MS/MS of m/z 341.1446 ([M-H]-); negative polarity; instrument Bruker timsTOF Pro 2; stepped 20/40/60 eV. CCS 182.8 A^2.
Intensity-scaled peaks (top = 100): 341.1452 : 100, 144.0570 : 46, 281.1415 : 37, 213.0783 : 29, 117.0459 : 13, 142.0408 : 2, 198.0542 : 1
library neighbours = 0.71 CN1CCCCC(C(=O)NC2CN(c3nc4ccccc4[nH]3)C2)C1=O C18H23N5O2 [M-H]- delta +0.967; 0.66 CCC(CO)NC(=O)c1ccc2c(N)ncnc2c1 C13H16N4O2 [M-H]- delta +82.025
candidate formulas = C18H22N4OS (+1.3 ppm), C13H17F3N8 (-2.8 ppm), C12H24F2N4O3S (-5.4 ppm), C11H23FN4O7 (-9.4 ppm); 55 CHNOPSFCl formulas within 10 ppm
formula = C18H22N4OS
fragments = 281.1415 C16H17N4O-; 213.0783 C11H9N4O-; 144.0570 C8H6N3-
smiles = Nc1c(C(=O)N2CCSC3(CCCCC3)C2)nnc2ccccc12
